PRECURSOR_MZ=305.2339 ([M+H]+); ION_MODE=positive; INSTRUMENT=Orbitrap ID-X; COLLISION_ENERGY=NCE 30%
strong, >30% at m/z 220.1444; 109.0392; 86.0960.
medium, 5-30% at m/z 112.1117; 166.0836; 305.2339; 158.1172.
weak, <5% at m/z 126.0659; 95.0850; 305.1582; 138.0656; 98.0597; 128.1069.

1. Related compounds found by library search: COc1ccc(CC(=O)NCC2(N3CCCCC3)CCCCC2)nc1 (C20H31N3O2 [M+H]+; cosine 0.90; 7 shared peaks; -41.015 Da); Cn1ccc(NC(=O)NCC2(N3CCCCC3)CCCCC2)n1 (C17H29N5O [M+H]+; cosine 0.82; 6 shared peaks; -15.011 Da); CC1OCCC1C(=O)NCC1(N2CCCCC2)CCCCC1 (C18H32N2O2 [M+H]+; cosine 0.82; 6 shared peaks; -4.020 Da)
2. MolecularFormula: C17H28N4O
3. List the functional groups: amide; tertiary amine; piperidine; pyrazole
4. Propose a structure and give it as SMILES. Cc1[nH]ncc1C(=O)NCC1(N2CCCCC2)CCCCC1
